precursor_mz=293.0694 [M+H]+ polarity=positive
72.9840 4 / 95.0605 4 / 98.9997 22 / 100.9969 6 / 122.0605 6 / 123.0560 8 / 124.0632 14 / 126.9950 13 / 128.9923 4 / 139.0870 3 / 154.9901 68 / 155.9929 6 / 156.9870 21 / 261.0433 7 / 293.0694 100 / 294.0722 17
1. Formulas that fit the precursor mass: C8H16F3N2O2PS (-0.3 ppm), C15H8F4N2 (-0.8 ppm), C14H13ClN2O3 (+2.2 ppm); 61 CHNOPSFCl formulas within 10 ppm
2. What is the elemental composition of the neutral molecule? C14H13ClN2O3
3. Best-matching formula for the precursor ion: C14H14ClN2O3+
4. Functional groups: amide; phenol; methoxy; benzene ring; pyridine; aryl chloride
5. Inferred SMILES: COc1ccc(NC(=O)c2ccc(O)c(Cl)c2)c(C)n1
6. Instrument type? Bruker timsTOF Pro 2
7. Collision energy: stepped 20/40/60 eV
8. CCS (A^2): 168.6
